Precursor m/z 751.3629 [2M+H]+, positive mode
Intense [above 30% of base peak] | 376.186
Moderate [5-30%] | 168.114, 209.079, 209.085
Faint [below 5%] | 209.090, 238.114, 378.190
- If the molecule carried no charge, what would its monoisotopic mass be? 375.1794
- What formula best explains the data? C19H25N3O5
- What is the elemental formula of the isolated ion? C38H51N6O10+
- Note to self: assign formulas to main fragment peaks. 376.186 C19H26N3O5+; 168.114 C8H14N3O+
- Rings/DBs: 9
- SMILES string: COc1ccc(C(CC(=O)O)NC(=O)c2cc(C(C)(C)C)n[nH]2)cc1OC
- Which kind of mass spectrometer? Bruker timsTOF Pro 2
- CE: 20 eV
- CCS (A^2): 286.6
